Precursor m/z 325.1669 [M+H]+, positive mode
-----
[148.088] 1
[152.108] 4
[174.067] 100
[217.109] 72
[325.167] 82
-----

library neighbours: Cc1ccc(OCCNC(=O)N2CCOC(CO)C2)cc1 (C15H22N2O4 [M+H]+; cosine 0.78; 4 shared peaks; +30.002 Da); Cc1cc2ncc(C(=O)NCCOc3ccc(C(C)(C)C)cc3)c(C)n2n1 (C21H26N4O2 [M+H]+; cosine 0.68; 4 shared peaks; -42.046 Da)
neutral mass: 324.1586
formula: C18H20N4O2
fragments: 217.109 C11H13N4O+; 174.067 C9H8N3O+; 152.108 C9H14NO+
groups: amide; benzene ring; pyrazole; pyrimidine
smiles: Cc1cccc(OCCNC(=O)c2cnc3cc(C)nn3c2C)c1
instrument: Bruker timsTOF Pro 2
collision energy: 20 eV
ccs: 177.6
